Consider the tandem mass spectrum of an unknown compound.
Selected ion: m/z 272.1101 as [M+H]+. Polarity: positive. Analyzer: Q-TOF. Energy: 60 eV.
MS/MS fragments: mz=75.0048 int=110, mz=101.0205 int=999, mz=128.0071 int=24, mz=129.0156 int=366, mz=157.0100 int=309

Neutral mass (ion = [M+H]+): 272.1101 - 1.0073 = 271.1028 Da.
22 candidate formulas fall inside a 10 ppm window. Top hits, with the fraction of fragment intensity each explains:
C8H13N7O4 -0.3 ppm, 100%
C10H16F3NO4 -1.2 ppm, 82%
C13H15F2NO3 +3.0 ppm, 100%
C11H17F4NS +3.8 ppm, 82%
C6H12F3N7O2 +8.7 ppm, 80%
Coverage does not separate C13H15F2NO3 from C8H13N7O4; the formula is C13H15F2NO3 (+3.0 ppm, RDBE 6).
MS2 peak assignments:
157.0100 C7H3F2O2+, loss of C6H13NO
129.0156 C6H3F2O+, loss of C7H13NO2
101.0205 C5H3F2+, loss of C8H13NO3
Substructures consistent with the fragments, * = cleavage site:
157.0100 *C(=O)c1cc(F)c(O)c(F)c1
129.0156 *c1cc(F)c(O)c(F)c1
Formula C13H15F2NO3 - structure CC1CCOCCN1C(=O)c1cc(F)c(O)c(F)c1.
